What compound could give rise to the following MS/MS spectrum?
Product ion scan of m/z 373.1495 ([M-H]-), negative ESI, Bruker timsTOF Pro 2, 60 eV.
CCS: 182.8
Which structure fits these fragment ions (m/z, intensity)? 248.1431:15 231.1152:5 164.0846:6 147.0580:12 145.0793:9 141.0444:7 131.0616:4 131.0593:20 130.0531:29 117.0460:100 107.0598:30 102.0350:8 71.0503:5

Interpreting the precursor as [M-H]- gives M = 373.1495 + 1.0073, i.e. 374.1568 Da.
Mass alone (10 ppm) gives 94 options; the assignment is C16H21F3N4O3, error +0.5 ppm, RDBE 7.
Observed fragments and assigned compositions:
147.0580 C5H8FN2O2-, loss of C11H12F2N2O
117.0460 C7H5N2-, loss of C9H15F3N2O3
107.0598 C6H7N2-, loss of C10H13F3N2O3
102.0350 C7H4N-, loss of C9H16F3N3O3
71.0503 C4H7O-, loss of C12H13F3N4O2
Possible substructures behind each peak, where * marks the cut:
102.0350 *CNc1ccccc1*
Pretty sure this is O=C(CNc1ccccc1N1CCC(O)CC1)NC(=O)NCC(F)(F)F - formula checks out as C16H21F3N4O3.
